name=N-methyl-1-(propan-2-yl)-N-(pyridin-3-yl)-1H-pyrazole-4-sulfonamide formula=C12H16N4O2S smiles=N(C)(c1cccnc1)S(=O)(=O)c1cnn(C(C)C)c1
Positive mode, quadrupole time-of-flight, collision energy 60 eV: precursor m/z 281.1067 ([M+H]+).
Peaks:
strong (>30%): 107.0607 [C6H7N2+]
medium (5-30%): 79.0419 [C5H5N+] 80.0495 [C5H6N+]
weak (<5%): 78.0342 [C5H4N+]
